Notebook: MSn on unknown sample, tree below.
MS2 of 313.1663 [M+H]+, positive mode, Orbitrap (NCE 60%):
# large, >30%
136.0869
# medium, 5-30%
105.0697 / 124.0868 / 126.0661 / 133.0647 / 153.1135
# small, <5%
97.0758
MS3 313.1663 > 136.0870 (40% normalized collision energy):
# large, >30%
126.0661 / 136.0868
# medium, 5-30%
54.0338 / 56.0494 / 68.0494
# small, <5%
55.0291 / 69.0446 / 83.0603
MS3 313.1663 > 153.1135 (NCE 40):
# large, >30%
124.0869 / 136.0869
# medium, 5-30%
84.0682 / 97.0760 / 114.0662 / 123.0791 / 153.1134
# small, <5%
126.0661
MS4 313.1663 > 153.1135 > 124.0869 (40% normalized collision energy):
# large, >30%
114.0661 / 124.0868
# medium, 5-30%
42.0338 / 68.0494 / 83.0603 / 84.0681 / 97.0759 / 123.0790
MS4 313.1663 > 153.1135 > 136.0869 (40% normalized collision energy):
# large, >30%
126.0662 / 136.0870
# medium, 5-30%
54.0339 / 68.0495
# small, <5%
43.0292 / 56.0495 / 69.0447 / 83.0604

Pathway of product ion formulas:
C17H21N4O2+ -(C10H11NO2)-> C7H10N3+
C17H21N4O2+ -(C10H8O2)-> C7H13N4+ -(CH3N)-> C6H10N3+
C17H21N4O2+ -(C10H8O2)-> C7H13N4+ -(H3N)-> C7H10N3+
FORMULA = C17H20N4O2
SMILES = O=C(NCCc1nnc2n1CCC2)C1CCOc2ccccc21
